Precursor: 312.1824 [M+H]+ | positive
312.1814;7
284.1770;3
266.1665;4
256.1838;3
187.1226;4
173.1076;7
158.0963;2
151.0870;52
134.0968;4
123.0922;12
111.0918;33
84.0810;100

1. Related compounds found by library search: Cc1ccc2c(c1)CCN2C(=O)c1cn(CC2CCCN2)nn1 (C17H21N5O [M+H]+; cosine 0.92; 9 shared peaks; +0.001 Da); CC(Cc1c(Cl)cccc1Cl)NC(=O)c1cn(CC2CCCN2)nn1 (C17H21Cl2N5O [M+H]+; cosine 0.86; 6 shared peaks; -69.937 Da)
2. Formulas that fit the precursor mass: C14H30FNOS2 (-0.5 ppm), C17H21N5O (+1.6 ppm), C16H26ClN3O (-4.2 ppm), C14H31ClNO2P (-9.5 ppm); 20 CHNOPSFCl formulas within 10 ppm
3. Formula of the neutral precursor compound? C17H21N5O
4. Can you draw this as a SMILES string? CC1Cc2ccccc2N1C(=O)c1cn(CC2CCCN2)nn1
5. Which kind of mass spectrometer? Bruker timsTOF Pro 2
6. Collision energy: 20 eV
7. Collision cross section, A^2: 180.2
